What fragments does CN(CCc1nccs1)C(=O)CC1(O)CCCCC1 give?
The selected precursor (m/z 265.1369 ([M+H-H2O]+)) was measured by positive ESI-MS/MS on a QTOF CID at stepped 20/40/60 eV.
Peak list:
67.054	41
81.070	42
93.070	26
95.086	195
97.102	40
100.022	344
112.022	999
123.081	121
143.064	191
154.123	349
265.138	149
CCS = 161.8
